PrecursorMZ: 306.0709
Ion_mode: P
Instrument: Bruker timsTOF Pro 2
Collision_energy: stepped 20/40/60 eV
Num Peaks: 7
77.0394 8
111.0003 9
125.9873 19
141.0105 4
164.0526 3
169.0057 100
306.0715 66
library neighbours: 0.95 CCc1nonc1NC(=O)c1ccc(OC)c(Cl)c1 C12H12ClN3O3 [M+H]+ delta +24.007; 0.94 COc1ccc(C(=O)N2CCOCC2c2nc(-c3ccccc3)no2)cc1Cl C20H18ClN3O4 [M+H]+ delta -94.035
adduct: [M+H]+
neutral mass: 305.0630
candidate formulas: C13H14ClF2NO3 (+2.0 ppm), C8H15Cl2F2N5O (+4.8 ppm), C11H11ClF3N5 (-6.2 ppm), C6H17ClFN7S2 (-7.6 ppm); 58 CHNOPSFCl formulas within 10 ppm
formula: C13H14ClF2NO3
fragments: 141.0105 C7H6ClO+, 125.9873 C6H3ClO+, 77.0394 C3H6FO+
rdbe: 6
smiles: c1(C(=O)N2CCC(O)(C(F)F)C2)ccc(OC)cc1Cl
